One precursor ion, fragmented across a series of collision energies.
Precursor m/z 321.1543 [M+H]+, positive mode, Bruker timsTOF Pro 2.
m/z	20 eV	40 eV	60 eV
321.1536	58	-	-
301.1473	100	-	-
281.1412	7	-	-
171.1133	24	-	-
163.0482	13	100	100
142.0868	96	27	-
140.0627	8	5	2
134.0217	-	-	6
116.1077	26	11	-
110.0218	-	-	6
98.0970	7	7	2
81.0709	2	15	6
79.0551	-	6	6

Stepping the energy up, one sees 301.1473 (C13H19F2N4O2+) lose its lead to 163.0482 (C6H6F3N2+).
Anyone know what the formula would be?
C13H19F3N4O2
What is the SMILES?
c1c(CNC(=O)N2CC(C)C(CO)C2)c(C(F)(F)F)nn1C
